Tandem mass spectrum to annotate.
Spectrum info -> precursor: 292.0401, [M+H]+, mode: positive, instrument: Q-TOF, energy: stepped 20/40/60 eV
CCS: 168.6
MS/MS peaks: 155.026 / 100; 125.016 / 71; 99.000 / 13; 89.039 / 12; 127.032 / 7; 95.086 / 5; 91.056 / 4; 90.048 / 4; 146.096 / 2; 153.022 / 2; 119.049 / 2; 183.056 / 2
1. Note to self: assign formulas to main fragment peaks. 155.026 C8H8ClO+; 125.016 C7H6Cl+; 99.000 C5H4Cl+
2. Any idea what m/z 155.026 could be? C8H8ClO+
3. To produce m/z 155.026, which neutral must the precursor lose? C3H7NO3S
4. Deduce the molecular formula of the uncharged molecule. C11H14ClNO4S
5. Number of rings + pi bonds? 5
6. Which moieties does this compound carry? amide; sulfone; methoxy; benzene ring; aryl chloride
7. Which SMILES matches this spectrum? c1(CS(=O)(=O)C(C)C(N)=O)cc(Cl)ccc1OC
